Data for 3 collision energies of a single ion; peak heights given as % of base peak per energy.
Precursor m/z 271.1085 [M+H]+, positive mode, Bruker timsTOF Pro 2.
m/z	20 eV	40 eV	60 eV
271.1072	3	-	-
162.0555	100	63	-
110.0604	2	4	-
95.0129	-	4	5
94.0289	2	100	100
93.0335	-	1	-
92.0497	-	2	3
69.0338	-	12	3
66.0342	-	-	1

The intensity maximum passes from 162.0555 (C9H8NO2+) at low energy to 94.0289 (C5H4NO+) at high energy.
Fragments	162.0555 C9H8NO2+; 94.0289 C5H4NO+; 69.0338 C4H5O+
Formula	C15H14N2O3
Smiles	Cc1oc(-c2ccco2)nc1Cn1cccc(C)c1=O
Name	1-{[2-(furan-2-yl)-5-methyl-1,3-oxazol-4-yl]methyl}-3-methyl-1,2-dihydropyridin-2-one
